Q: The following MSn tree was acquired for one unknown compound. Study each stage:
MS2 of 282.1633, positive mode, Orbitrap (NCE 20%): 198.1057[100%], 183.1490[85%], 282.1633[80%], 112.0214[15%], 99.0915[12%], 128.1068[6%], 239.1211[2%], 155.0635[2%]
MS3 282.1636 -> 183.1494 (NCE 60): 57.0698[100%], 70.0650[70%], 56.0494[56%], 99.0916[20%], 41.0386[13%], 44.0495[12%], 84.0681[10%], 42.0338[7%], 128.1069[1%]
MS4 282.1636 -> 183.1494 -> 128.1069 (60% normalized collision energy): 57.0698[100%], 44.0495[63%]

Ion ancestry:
C14H24N3OS+ -(C4H5NS)-> C10H19N2O+ -(C3H5N)-> C7H14NO+
- Precursor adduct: [M+H]+
- Which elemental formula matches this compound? C14H23N3OS
- Annotation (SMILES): CCCCC(=O)N1CCN(Cc2nc(C)cs2)CC1
